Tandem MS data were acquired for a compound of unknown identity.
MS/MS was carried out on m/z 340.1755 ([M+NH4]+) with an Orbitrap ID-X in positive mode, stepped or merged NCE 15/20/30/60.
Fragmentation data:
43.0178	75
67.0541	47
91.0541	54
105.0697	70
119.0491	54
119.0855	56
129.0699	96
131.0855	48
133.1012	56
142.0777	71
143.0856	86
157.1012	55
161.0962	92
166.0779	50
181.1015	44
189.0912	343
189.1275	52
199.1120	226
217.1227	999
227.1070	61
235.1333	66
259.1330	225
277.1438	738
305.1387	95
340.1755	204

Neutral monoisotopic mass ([M+NH4]+): 340.1755 - 18.0338 = 322.1417 Da
5 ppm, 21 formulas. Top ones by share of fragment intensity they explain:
C17H22O6 +0.1 ppm, 81%
C18H18N4O2 -4.0 ppm, 70%
C18H23FO2S +4.3 ppm, 66%
C9H20FN8O2P -4.4 ppm, 69%
m/z 235.1333 fits C14H19O3+ from C17H22O6 but has no sub-formula in C18H18N4O2.
Fragment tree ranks C17H22O6 first (+0.1 ppm, RDBE 7).
Explained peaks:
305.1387 C17H21O5+, loss of H5NO
277.1438 C16H21O4+, loss of CH5NO2
259.1330 C16H19O3+, loss of CH7NO3
217.1227 C14H17O2+, loss of C3H9NO4
199.1120 C14H15O+, loss of C3H11NO5
189.0912 C12H13O2+, loss of C5H13NO4
129.0699 C10H9+, loss of C7H17NO6
Which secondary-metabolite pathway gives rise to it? Terpenoids; Sesquiterpenoids
We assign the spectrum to Solstitialin A 13-acetate, formula C17H22O6, SMILES C=C1CCC2C(OC(=O)C2(O)COC(C)=O)C2C(=C)C(O)CC12.
A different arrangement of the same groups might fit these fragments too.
